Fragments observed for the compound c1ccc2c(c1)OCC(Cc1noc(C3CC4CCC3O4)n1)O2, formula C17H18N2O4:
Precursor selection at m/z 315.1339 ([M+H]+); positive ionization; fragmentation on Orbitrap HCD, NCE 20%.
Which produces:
No.|M/Z|RelativeIntensity|ion
1|79.0541|11|C6H7+
2|81.0334|6|C5H5O+
3|83.0603|9|C4H7N2+
4|84.0443|3|
5|97.0648|10|C6H9O+
6|109.0395|4|C5H5N2O+
7|125.0596|9|C7H9O2+
8|142.0862|3|
9|146.0603|2|C9H8NO+
10|165.0547|5|
11|173.0710|21|C10H9N2O+
12|174.0550|20|C10H8NO2+
13|191.0815|100|C10H11N2O2+
14|207.1129|6|C11H15N2O2+
15|315.1341|7|C17H19N2O4+
